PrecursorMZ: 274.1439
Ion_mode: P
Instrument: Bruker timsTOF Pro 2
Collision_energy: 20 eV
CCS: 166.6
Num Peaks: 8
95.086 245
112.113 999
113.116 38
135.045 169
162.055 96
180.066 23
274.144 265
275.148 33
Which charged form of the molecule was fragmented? [M+H]+. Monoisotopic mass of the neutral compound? 273.1365. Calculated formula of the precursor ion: C16H20NO3+. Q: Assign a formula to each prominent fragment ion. 162.055 C9H8NO2+, 135.045 C8H7O2+, 112.113 C7H14N+, 95.086 C7H11+. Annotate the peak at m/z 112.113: C7H14N+. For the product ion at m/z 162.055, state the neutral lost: C7H12O. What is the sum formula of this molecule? C16H19NO3. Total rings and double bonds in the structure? 8. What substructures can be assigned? carboxylic acid; amide; benzene ring. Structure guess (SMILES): O=C(O)c1cccc(CC(=O)NCC2(C3CC3)CC2)c1. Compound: 3-{[({[1,1'-bi(cyclopropane)]-1-yl}methyl)carbamoyl]methyl}benzoic acid.
